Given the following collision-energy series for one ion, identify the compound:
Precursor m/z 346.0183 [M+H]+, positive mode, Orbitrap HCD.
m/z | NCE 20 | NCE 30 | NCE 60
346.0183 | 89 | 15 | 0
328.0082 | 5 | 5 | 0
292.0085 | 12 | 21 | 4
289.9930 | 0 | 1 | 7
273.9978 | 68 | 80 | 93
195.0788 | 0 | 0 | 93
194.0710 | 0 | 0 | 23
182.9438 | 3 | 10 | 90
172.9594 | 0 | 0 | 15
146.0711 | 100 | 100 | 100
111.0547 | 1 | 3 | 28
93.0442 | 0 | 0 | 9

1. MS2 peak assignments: 292.0085 C12H11BrN3O+; 273.9978 C12H9BrN3+; 195.0788 C12H9N3+; 194.0710 C12H8N3+; 182.9438 C7H4BrO+; 146.0711 C8H8N3+
2. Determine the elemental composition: C15H12BrN3O2
3. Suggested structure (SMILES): c1nccc2c1N(C(=O)c1ccc(Br)cc1)CCC(=O)N2
